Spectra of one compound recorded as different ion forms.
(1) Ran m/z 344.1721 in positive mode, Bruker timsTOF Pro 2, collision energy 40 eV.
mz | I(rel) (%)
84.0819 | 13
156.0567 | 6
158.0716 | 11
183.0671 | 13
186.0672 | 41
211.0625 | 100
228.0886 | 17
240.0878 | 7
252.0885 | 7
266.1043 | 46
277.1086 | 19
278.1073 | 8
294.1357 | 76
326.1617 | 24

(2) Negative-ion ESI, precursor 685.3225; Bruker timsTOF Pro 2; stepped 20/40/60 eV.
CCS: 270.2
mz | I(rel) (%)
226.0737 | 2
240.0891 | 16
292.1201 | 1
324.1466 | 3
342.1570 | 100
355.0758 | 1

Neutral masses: 343.1648 from 344.1721 as [M+H]+; 343.1649 from 685.3225 as [2M-H]-.
Question: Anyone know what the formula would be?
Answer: C17H21N5O3
Question: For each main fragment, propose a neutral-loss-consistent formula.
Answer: from the [M+H]+ precursor, 326.1617 C17H20N5O2+; 294.1357 C16H16N5O+; 277.1086 C16H13N4O+; 266.1043 C14H12N5O+; 211.0625 C11H7N4O+
Question: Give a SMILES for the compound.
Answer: COCCC(C)(O)CNc1nc2c(cnn2-c2ccccc2)c(=O)[nH]1
